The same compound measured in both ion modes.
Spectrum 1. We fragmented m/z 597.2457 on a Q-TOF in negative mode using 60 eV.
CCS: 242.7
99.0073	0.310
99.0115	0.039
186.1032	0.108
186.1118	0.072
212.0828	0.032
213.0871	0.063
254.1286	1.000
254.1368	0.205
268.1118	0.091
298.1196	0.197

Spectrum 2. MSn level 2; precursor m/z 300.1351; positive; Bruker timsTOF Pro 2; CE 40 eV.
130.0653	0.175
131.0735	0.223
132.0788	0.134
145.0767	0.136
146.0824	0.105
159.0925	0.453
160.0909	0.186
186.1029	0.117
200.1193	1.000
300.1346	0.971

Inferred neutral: 299.1265 from 597.2457 as [2M-H]-, 299.1278 from 300.1351 as [M+H]+
{"formula": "C16H17N3O3", "fragments": "from the [2M-H]- precursor, 298.1196 C16H16N3O3-, 254.1286 C15H16N3O-, 186.1032 C11H12N3-, 99.0115 C7HN-, 99.0073 C4H3O3-", "smiles": "Cc1cc(C)n(-c2cccc(N3CC(C(=O)O)CC3=O)c2)n1"}
